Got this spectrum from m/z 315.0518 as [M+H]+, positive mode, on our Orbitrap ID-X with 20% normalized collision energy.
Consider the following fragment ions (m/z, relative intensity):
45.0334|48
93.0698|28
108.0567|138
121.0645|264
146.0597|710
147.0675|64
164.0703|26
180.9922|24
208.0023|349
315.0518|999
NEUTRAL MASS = 314.0449
FRAGMENTS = 121.0645 C8H9O+
FORMULA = C12H9F3N4OS
SMILES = Cc1cccc(OCc2nn3c(C(F)(F)F)nnc3s2)c1
